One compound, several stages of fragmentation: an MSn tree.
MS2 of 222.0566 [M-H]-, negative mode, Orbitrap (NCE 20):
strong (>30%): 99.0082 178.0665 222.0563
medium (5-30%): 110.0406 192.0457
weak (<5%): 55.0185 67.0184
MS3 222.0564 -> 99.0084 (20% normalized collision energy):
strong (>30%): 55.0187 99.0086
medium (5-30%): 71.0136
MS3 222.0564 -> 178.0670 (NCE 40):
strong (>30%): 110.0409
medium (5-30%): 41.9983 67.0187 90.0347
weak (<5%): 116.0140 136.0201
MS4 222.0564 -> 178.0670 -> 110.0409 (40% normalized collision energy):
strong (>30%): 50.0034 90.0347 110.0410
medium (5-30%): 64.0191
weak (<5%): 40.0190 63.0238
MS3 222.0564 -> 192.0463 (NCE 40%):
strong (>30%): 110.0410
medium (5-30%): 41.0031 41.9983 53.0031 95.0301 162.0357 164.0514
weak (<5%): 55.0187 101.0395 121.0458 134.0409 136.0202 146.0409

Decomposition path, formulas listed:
C11H9FNO3- -(C7H6FN)-> C4H3O3-
C11H9FNO3- -(CO2)-> C10H9FNO- -(C4H4O)-> C6H5FN-
C11H9FNO3- -(CH2O)-> C10H7FNO2-
FORMULA: C11H10FNO3
SMILES: Fc1cccc(N2CC(C(=O)O)CC2=O)c1
